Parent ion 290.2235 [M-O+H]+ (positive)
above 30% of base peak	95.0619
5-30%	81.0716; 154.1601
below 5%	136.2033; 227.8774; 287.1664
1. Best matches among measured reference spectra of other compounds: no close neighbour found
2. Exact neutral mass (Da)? 305.2103
3. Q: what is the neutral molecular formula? C17H27N3O2
4. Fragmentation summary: 154.1601 C10H20N+, 95.0619 C5H7N2+, 81.0716 C6H9+
5. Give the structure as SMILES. Cn1nccc1C1CCCCN1C(=O)COC1CCCCC1
6. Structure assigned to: 2-(cyclohexyloxy)-1-[2-(1-methyl-1H-pyrazol-5-yl)piperidin-1-yl]ethan-1-one
7. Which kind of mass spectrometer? Bruker timsTOF Pro 2
8. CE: 60 eV
9. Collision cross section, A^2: 168.3
